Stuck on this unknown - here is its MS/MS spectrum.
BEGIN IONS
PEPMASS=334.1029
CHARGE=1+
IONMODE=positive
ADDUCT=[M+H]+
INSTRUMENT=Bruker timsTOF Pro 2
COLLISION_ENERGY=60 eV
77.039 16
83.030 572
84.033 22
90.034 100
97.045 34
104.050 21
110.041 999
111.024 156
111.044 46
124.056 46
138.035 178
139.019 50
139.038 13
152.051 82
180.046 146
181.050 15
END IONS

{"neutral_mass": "333.0947", "precursor_ion": "C16H17FN3O2S+", "fragments": "180.046 C9H7FNO2+; 138.035 C7H5FNO+; 110.041 C6H5FN+", "formula": "C16H16FN3O2S", "rdbe": "10", "groups": "amide, benzene ring, thiazole, aryl fluoride", "smiles": "CC(=O)Nc1ccc(F)c(C(=O)N(c2nc(C)cs2)C2CC2)c1"}
